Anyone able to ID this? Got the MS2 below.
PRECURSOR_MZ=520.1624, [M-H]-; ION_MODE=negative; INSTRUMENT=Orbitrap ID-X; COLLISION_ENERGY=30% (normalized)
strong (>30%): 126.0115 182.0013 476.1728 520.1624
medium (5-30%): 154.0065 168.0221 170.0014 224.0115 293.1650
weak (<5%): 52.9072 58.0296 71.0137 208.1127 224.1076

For [M-H]- the neutral molecule weighs 520.1624 + 1.0073 = 521.1697.
Elemental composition C28H28ClN3O5 (-4.0 ppm, RDBE 16), picked from 209 formulas within 5 ppm.
So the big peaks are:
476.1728 C27H27ClN3O3-, loss of carbon dioxide (CO2)
293.1650 C19H21N2O-, loss of C9H6ClNO4
224.0115 C10H7ClNO3-, loss of C18H20N2O2
182.0013 C8H5ClNO2-, loss of C20H22N2O3
168.0221 C8H7ClNO-, loss of C20H20N2O4
154.0065 C7H5ClNO-, loss of C21H22N2O4
126.0115 C6H5ClN-, loss of C22H22N2O5
Fragment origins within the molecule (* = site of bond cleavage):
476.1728 *c1cc(Cl)ccc1NC(=O)COCC(=O)N1CCN(C(c2ccccc2)c2ccccc2)CC1
293.1650 *CC(=O)N1CCN(C(c2ccccc2)c2ccccc2)CC1
168.0221 *CC(=O)Nc1ccc(Cl)cc1*
126.0115 *Nc1ccc(Cl)cc1*
Annotation: c1c(Cl)ccc(NC(=O)COCC(=O)N2CCN(C(c3ccccc3)c3ccccc3)CC2)c1C(=O)O, C28H28ClN3O5
